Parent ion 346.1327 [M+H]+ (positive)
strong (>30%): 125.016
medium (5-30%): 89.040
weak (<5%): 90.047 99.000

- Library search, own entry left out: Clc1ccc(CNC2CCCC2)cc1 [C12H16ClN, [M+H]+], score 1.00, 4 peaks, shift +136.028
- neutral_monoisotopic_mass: 345.1244
- Formula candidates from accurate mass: C12H24FNO7S (-0.9 ppm), C18H20ClN3O2 (+3.0 ppm), C11H23NO11 (-4.9 ppm), C9H24N5O5PS (+5.4 ppm), C19H23NOS2 (+9.6 ppm); 64 CHNOPSFCl formulas within 10 ppm
- Which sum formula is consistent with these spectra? C18H20ClN3O2
- Major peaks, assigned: 125.016 C7H6Cl+, 89.040 C7H5+
- Product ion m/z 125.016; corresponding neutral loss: C11H15N3O2
- Suggested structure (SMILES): CN(C(=O)c1ccc(=O)n(Cc2ccccc2Cl)c1)C1CCNC1
- Instrument: Bruker timsTOF Pro 2
- Energy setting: 60 eV
- CCS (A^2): 186.9
